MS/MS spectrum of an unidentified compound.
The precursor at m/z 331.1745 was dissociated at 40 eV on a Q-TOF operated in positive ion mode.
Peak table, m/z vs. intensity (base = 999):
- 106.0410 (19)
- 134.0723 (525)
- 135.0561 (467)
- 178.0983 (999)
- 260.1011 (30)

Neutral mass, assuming [M+H]+: 331.1745 - 1.0073 = 330.1672 Da.
10 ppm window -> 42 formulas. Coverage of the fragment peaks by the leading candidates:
C15H21F3N4O +1.4 ppm, 100%
C13H18N10O +2.2 ppm, 100%
C13H26N6S2 +3.6 ppm, 100%
C17H22N4O3 -6.0 ppm, 100%
C12H22N6O5 +6.2 ppm, 100%
Fragment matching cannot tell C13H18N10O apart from C15H21F3N4O; the correct formula is C15H21F3N4O (+1.4 ppm, RDBE 6).
Consistent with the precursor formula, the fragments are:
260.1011 C11H13F3N3O+, loss of C4H9N
178.0983 C9H12N3O+, loss of C6H10F3N
135.0561 C7H7N2O+, loss of C8H15F3N2
Suggested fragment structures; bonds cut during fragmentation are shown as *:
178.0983 *CCN(*)C(=O)c1n[nH]c2c1CCC2
135.0561 *C(=O)c1n[nH]c2c1CCC2
Spectrum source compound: CC1(C)CN(CC(F)(F)F)CCN1C(=O)c1n[nH]c2c1CCC2, C15H21F3N4O.
